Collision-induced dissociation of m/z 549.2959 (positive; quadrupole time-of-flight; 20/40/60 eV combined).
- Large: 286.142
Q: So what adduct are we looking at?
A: [2M+Na]+
Q: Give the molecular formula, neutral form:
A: C15H21NO3
Q: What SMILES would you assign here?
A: c1(OC2CCCC2)cc(OC)ccc1CNC(C)=O
